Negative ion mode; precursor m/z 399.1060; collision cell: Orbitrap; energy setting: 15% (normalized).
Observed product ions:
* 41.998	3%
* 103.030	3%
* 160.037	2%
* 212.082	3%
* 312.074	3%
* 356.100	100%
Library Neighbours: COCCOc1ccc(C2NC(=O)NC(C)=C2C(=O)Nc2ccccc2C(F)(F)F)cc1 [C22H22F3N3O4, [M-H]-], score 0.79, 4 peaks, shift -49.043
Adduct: [M-H]-
Formula: C20H15F3N4O2
Precursor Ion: C20H14F3N4O2-
Fragments: 356.100 C19H13F3N3O-; 212.082 C12H10N3O-; 41.998 CNO-
Neutral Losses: CHNO (isocyanic acid) to 356.100
Diagnostic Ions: 41.998 = cyanate
Smiles: c1nc(C#N)ccc1C1NC(=O)N(c2cccc(C(F)(F)F)c2)C(C)=C1C(C)=O
